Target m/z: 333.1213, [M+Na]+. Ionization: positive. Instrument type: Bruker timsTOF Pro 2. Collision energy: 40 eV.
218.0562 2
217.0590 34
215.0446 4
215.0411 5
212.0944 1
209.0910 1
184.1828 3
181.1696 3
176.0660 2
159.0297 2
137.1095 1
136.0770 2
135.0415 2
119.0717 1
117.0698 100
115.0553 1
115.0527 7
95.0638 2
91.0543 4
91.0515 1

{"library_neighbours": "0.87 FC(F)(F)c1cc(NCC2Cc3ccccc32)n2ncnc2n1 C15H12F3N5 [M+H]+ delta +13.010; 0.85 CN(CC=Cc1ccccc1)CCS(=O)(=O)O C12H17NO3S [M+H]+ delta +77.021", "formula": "C18H18N2O3", "fragments": "217.0590 C9H10N2NaO3+, 215.0411 C9H8N2NaO3+, 117.0698 C9H9+, 91.0543 C7H7+", "diagnostic_ions": "91.0543 = benzyl/tropylium", "groups": "ester; amide; methoxy; benzene ring; pyridine", "smiles": "COC(=O)c1cccc(C(=O)N(C)C2CCc3ccccc32)n1"}
